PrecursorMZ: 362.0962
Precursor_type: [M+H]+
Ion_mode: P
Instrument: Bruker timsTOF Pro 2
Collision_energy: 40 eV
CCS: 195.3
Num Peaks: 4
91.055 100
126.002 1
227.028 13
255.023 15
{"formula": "C20H15N3O2S", "smiles": "c1ccc(C(=O)NCc2ccccc2)cc1Oc1ncnc2sccc12"}
